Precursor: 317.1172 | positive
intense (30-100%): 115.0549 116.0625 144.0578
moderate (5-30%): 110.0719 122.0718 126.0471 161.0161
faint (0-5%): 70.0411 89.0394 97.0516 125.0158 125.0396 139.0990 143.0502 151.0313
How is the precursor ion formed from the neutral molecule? [M+H]+
Which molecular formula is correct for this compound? C16H17ClN4O
Annotate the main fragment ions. 116.0625 C9H8+; 115.0549 C9H7+; 110.0719 C5H8N3+
Characteristic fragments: 125.0158 = chlorobenzyl
What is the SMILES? O=C(NCc1nncn1C1CC1)C1CC1c1cccc(Cl)c1
Instrument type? Bruker timsTOF Pro 2
CE: 60 eV
CCS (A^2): 183.4
